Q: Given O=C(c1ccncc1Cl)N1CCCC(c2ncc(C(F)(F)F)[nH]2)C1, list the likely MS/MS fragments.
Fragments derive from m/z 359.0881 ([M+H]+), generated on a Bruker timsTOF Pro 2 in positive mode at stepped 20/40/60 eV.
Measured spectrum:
76.0190 32 / 84.9847 121 / 111.9955 363 / 114.0110 43 C5H5ClN+ / 139.9903 649 C6H3ClNO+ / 161.0715 28 C9H9N2O+ / 181.0777 114 / 201.0840 35 / 203.0797 128 C9H10F3N2+ / 339.0828 58 C15H14ClF2N4O+ / 359.0892 1000 C15H15ClF3N4O+
